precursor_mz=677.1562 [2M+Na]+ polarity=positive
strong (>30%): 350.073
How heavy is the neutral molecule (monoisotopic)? 327.0831. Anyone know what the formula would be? C14H12F3N3O3. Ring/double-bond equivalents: 9. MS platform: Bruker timsTOF Pro 2. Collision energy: 20 eV. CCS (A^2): 230.3.
